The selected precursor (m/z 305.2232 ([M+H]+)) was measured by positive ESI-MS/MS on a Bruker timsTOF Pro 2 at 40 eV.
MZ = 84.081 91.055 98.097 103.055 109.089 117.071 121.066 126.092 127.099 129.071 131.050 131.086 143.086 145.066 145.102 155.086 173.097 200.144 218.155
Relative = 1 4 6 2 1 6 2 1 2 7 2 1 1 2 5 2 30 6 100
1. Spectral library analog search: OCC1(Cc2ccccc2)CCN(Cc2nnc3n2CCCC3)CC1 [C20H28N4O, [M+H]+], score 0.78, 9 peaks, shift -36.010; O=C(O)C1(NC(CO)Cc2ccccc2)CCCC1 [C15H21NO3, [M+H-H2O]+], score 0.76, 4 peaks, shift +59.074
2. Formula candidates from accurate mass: C18H28N2O2 (+2.8 ppm), C17H33ClO2 (-3.2 ppm), C13H29ClN6 (+5.6 ppm), C11H25FN8O (+7.8 ppm), C13H26F2N6 (-9.1 ppm); 9 CHNOPSFCl formulas within 10 ppm
3. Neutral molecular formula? C18H28N2O2
4. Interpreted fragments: 218.155 C14H20NO+, 173.097 C12H13O+, 129.071 C10H9+
5. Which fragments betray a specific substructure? 91.055 = benzyl/tropylium
6. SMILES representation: CCNC(=O)CCN1CCCC(CO)(Cc2ccccc2)C1
7. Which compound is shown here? 3-[3-benzyl-3-(hydroxymethyl)piperidin-1-yl]-N-ethylpropanamide
